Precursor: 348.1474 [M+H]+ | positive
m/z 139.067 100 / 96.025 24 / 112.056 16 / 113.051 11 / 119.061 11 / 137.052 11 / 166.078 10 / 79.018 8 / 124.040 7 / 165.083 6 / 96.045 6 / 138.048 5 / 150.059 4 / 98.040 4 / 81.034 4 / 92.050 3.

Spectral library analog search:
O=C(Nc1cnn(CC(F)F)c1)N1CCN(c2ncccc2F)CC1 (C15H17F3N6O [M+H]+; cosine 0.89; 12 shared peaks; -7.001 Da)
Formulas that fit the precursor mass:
C16H18FN5O3 (+2.2 ppm), C19H17N5O2 (+5.5 ppm), C12H27Cl2N3O4 (+6.5 ppm), C15H26ClN3O2S (-9.5 ppm); 64 CHNOPSFCl formulas within 10 ppm
Molecular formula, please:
C16H18FN5O3
What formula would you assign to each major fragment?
166.078 C8H9FN3+, 139.067 C7H8FN2+, 137.052 C7H6FN2+, 113.051 C5H6FN2+, 96.025 C5H3FN+
Structural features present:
amide; urea; pyridine; piperazine; furan; aryl fluoride
Propose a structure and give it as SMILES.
NC(=O)c1ccc(CNC(=O)N2CCN(c3ncccc3F)CC2)o1
What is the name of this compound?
N-[(5-carbamoylfuran-2-yl)methyl]-4-(3-fluoropyridin-2-yl)piperazine-1-carboxamide
Which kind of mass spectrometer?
Bruker timsTOF Pro 2
Energy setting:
60 eV
Collision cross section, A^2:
169.8
